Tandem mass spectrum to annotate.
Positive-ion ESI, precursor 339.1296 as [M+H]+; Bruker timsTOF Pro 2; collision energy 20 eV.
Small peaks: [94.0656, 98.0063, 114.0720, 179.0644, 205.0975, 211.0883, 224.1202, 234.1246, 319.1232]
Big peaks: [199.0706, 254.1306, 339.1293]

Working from [M+H]+: M = 339.1296 - 1.0073 = 338.1223 Da.
Accurate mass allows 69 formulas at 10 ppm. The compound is C15H19FN4O2S (+3.1 ppm, 8 rings plus double bonds).
Annotated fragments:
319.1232 C15H19N4O2S+, loss of hydrogen fluoride (FH)
254.1306 C12H17FN3O2+, loss of C3H3NS
234.1246 C12H16N3O2+, loss of C3H4FNS
224.1202 C11H15FN3O+, loss of C4H5NOS
211.0883 C10H12FN2O2+, loss of C5H8N2S
199.0706 C9H12FN2S+, loss of C6H8N2O2
Formula C15H19FN4O2S - structure Cc1cc(C(=O)N(C)CC2CC(F)CN2Cc2nccs2)no1.
Record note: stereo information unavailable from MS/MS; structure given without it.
